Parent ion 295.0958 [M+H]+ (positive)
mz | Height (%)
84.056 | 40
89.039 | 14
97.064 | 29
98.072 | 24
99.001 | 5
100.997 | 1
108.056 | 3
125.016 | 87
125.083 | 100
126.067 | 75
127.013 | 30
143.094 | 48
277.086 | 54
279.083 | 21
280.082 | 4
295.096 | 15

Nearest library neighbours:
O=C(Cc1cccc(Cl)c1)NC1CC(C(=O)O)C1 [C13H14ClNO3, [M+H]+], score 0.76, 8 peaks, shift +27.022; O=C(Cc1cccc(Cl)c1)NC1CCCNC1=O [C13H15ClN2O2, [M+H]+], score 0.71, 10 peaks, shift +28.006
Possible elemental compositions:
C13H15ClN4O2 (+0.6 ppm), C13H23ClOS2 (+2.2 ppm), C8H18ClF3N4S (-2.6 ppm), C11H16F6S (+2.8 ppm); 48 CHNOPSFCl formulas within 10 ppm
Which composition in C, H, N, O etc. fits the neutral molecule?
C13H15ClN4O2
Which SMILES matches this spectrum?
Cc1nc(C(CO)NC(=O)Cc2ccc(Cl)cc2)n[nH]1
Which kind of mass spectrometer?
Bruker timsTOF Pro 2
CE:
20/40/60 eV combined
CCS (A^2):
169.2
